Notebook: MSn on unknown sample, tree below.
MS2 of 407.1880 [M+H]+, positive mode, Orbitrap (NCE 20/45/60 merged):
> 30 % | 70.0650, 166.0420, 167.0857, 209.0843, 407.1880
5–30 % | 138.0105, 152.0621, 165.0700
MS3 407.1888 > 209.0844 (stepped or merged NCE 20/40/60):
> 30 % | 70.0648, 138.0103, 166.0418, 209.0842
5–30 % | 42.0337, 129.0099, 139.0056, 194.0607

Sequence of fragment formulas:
C25H28ClN2O+ -(C14H14O)-> C11H14ClN2+
1. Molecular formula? C25H27ClN2O
2. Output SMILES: C1CN(CC(O)C(c2ccccc2)c2ccccc2)CCN1c1cccc(Cl)c1
